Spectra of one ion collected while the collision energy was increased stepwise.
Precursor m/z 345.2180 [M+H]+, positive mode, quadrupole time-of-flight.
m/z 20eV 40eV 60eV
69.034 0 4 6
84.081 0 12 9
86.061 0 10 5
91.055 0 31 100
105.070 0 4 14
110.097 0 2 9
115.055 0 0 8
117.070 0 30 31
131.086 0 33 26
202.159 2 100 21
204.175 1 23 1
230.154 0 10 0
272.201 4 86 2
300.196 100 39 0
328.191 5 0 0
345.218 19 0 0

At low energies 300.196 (C19H26NO2+) dominates the spectrum; 91.055 (C7H7+) does so at high energies.
1. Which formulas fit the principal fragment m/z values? 300.196 C19H26NO2+; 272.201 C18H26NO+; 204.175 C14H22N+; 202.159 C14H20N+; 131.086 C10H11+; 117.070 C9H9+; 105.070 C8H9+; 91.055 C7H7+
2. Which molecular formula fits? C20H28N2O3
3. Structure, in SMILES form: NC(=O)C1CCC(C(=O)N2CCCCC2CCCc2ccccc2)O1
